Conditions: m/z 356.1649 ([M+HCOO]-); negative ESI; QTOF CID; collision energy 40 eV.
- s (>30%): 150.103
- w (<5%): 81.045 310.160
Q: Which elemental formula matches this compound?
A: C15H25N3O2S
Q: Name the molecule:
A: 1-[(1,3-dimethylcyclobutyl)methanesulfonyl]-3-(1H-pyrazol-5-yl)piperidine
Q: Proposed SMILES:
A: CC1CC(C)(CS(=O)(=O)N2CCCC(c3ccn[nH]3)C2)C1
